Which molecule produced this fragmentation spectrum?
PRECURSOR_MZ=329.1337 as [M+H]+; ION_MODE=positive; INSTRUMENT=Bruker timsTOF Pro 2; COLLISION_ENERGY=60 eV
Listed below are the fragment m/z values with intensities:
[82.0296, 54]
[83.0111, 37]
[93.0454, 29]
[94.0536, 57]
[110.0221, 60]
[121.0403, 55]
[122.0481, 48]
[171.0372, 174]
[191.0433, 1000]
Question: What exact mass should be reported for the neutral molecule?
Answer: 328.1259
Question: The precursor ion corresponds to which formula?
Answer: C13H16F3N6O+
Question: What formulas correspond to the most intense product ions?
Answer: 191.0433 C7H6F3N2O+; 171.0372 C7H5F2N2O+; 121.0403 C6H5N2O+; 83.0111 C2H2F3+
Question: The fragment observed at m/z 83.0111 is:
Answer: C2H2F3+
Question: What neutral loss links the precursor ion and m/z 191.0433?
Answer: C6H10N4
Question: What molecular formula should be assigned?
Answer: C13H15F3N6O
Question: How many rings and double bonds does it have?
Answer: 8
Question: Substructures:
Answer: amide, pyrazole, trifluoromethyl
Question: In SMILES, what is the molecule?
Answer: n1(CC(F)(F)F)cc(C(=O)Nc2nnc(C)n2C2CC2)c(C)n1
Question: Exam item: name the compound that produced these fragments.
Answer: N-(4-cyclopropyl-5-methyl-4H-1,2,4-triazol-3-yl)-3-methyl-1-(2,2,2-trifluoroethyl)-1H-pyrazole-4-carboxamide
